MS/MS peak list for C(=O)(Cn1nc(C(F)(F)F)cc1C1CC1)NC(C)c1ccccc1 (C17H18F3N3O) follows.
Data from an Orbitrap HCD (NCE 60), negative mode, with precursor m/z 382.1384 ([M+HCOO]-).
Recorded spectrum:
44.9976=999 / 68.9951=77 / 169.0574=275 / 174.0402=40 / 175.0478=86 / 187.0478=115
